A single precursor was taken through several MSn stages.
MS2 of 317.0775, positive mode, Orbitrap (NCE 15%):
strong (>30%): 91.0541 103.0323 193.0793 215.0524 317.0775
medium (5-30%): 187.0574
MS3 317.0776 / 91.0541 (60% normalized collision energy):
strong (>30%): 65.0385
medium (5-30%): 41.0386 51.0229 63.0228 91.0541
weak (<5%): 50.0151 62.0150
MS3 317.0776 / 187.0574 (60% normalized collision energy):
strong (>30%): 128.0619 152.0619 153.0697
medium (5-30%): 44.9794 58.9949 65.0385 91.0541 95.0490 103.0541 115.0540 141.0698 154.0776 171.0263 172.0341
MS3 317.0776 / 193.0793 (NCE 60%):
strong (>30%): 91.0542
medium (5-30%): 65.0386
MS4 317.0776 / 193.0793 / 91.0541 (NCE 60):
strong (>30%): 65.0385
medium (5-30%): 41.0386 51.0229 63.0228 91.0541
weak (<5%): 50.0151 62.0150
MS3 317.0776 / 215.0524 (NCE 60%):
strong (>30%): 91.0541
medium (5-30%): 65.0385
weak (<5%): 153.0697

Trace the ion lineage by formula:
C16H17N2OS2+, minus C9H10N2OS2 gives C7H7+
C16H17N2OS2+, minus C6H4OS gives C10H13N2S+, minus C3H6N2S gives C7H7+
Identify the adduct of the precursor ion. [M+H]+
Formula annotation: C16H16N2OS2
Best-matching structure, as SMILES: O=C(Cc1cccs1)N1CCN=C1SCc1ccccc1
